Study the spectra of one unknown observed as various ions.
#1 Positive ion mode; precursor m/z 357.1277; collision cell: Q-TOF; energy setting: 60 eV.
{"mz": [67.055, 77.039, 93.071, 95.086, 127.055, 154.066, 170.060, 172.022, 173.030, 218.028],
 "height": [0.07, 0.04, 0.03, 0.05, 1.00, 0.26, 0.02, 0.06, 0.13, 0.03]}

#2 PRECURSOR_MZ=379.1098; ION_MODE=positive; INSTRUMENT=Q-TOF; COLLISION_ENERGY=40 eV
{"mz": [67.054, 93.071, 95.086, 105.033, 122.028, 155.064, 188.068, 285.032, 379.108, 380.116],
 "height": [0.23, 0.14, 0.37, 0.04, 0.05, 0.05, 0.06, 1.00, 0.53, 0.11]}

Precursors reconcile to 356.1204 from 357.1277 as [M+H]+, 356.1206 from 379.1098 as [M+Na]+.
Formula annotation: C19H20N2O3S. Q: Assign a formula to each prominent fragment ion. from the [M+Na]+ precursor, 285.032 C14H9N2O3S+; 105.033 C7H5O+; 95.086 C7H11+; 93.071 C7H9+; 67.054 C5H7+. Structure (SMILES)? O=C(CN1c2cccc3cccc(c23)S1(=O)=O)NC(C1CC1)C1CC1.
